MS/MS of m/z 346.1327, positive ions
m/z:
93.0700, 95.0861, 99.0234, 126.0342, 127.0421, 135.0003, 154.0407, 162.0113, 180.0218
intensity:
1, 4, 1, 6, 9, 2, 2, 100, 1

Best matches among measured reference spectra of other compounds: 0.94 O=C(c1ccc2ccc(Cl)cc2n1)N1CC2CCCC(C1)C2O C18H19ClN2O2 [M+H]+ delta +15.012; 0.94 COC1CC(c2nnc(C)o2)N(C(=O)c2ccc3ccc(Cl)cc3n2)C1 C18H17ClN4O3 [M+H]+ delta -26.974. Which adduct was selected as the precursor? [M+H]+. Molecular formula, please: C18H20ClN3O2. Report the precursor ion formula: C18H21ClN3O2+. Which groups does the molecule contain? amide, benzene ring, pyridine, aryl chloride. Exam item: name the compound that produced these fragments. N-[(4-carbamoylcyclohexyl)methyl]-7-chloroquinoline-2-carboxamide. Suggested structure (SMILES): NC(=O)C1CCC(CNC(=O)c2ccc3ccc(Cl)cc3n2)CC1. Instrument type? Bruker timsTOF Pro 2. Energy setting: 60 eV. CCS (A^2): 190.8.
